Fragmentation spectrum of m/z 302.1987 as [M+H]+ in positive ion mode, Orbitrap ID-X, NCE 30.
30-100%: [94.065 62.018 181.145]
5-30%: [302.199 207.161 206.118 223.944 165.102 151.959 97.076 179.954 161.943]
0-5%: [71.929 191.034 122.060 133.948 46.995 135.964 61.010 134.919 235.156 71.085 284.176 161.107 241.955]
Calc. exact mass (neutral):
301.1903
Precursor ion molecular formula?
C16H24N5O+
What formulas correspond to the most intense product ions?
207.161 C11H19N4+; 181.145 C9H17N4+; 97.076 C5H9N2+; 94.065 C6H8N+
Determine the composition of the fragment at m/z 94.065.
C6H8N+
Loss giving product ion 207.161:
C5H5NO
What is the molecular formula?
C16H23N5O
How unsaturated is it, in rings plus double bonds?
8
Functional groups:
amide
Give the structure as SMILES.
CC(C(=O)Nc1n[nH]c(CCC2CCCC2)n1)n1cccc1
